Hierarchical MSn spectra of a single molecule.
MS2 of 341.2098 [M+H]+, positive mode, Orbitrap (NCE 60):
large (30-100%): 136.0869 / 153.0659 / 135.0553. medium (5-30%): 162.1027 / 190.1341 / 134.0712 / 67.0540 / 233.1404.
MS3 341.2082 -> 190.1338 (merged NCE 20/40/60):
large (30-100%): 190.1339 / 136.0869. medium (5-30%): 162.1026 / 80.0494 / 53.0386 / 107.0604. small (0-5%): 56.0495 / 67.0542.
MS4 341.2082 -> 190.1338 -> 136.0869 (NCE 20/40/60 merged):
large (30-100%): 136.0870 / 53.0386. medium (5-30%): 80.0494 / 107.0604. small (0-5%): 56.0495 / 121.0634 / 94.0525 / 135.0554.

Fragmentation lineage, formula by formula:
C18H25N6O+ -(C7H9N3O)-> C11H16N3+ -(C4H6)-> C7H10N3+
FORMULA: C18H24N6O
SMILES: CCc1cc(N2CCC(NC(=O)c3cc4n(n3)CCC4)CC2)ncn1
